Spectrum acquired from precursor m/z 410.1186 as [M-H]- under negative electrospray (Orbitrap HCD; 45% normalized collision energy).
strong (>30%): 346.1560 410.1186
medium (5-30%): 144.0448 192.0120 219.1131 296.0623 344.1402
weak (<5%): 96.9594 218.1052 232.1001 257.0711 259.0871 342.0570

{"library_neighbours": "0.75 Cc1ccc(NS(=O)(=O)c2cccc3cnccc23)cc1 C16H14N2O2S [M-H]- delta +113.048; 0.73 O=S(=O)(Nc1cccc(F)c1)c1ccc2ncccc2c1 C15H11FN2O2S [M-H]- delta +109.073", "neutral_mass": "411.1253", "candidate_formulas": "C21H19ClFN5O (-0.8 ppm), C21H21N3O4S (+1.5 ppm), C15H22N7O3PS (+4.0 ppm), C13H17F4N7O4 (-4.7 ppm); 88 CHNOPSFCl formulas within 5 ppm", "formula": "C21H21N3O4S", "groups": "amide; aniline nitrogen; sulfonamide; benzene ring; pyridine; morpholine", "smiles": "O=C(Cc1ccc(NS(=O)(=O)c2cccc3cccnc23)cc1)N1CCOCC1"}
